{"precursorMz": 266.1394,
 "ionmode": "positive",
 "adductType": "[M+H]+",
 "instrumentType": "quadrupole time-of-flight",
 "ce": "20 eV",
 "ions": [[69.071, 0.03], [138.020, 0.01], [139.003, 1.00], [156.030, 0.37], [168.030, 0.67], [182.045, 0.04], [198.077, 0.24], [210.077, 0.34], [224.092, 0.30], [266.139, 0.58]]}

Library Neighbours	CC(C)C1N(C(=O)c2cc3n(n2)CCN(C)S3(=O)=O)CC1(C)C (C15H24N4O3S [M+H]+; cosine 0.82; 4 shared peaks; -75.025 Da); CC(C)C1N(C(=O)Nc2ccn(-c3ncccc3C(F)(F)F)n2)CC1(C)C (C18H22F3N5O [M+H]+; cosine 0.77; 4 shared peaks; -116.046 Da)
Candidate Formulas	C15H15N5 (-2.3 ppm), C14H19NO4 (+2.7 ppm), C9H20ClN5O2 (+5.9 ppm), C8H20N5O3P (+6.6 ppm), C12H16FN5O (-6.7 ppm); 13 CHNOPSFCl formulas within 10 ppm
Formula	C14H19NO4
Fragments	224.092 C11H14NO4+, 210.077 C10H12NO4+, 198.077 C9H12NO4+, 182.045 C8H8NO4+, 168.030 C7H6NO4+, 156.030 C6H6NO4+, 139.003 C6H3O4+, 69.071 C5H9+
Neutral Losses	C3H6 (propene) to 224.092
Name	5-{[(2-methylcyclopropyl)methyl](propan-2-yl)carbamoyl}furan-3-carboxylic acid
Smiles	CC1CC1CN(C(=O)c1cc(C(=O)O)co1)C(C)C
